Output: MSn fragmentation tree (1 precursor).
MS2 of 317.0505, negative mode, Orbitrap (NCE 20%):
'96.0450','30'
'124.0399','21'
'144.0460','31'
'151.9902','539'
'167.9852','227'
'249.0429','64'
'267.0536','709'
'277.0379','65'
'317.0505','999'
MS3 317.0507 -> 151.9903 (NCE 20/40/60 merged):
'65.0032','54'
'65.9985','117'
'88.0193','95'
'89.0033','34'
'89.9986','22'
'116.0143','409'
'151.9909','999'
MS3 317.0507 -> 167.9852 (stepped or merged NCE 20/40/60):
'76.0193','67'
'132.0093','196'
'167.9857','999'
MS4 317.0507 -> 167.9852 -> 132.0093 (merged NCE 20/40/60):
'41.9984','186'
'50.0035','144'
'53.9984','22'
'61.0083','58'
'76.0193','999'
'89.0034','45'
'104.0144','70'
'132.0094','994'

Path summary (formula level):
C13H12ClF2N2O3- -(C6H9F2NO2)-> C7H3ClNO-
C13H12ClF2N2O3- -(C6H9F2NO)-> C7H3ClNO2- -(ClH)-> C7H2NO2-
ADDUCT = [M-H]-
FORMULA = C13H13ClF2N2O3
SMILES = C1CC(=O)NC(C(=O)Nc2ccc(Cl)cc2OC(F)F)C1
